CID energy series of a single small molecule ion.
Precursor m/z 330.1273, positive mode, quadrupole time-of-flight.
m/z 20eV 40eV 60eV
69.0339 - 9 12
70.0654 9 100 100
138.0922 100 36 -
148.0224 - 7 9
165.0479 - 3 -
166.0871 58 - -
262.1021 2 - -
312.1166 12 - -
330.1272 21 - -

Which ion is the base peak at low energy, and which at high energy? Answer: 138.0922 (C8H12NO+) and 70.0654 (C4H8N+), respectively.
Precursor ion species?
[M+H]+
Which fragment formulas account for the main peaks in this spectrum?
312.1166 C17H18N3OS+; 166.0871 C9H12NO2+; 138.0922 C8H12NO+; 70.0654 C4H8N+; 69.0339 C4H5O+
Formula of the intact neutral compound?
C17H19N3O2S
Top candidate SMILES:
O=C(NCc1nc2ccccc2s1)C1CCCN1C(=O)C1CC1
